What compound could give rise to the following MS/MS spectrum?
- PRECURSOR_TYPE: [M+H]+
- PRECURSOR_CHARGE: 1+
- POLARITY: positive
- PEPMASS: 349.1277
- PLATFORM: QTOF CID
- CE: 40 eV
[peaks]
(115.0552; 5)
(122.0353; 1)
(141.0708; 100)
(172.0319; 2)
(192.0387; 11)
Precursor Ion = C17H16F3N4O+
Formula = C17H15F3N4O
Rdbe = 11
Groups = urea, benzene ring, pyrazole, trifluoromethyl
Smiles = O=C(NCc1ccc2ccccc2c1)Nc1cnn(CC(F)(F)F)c1
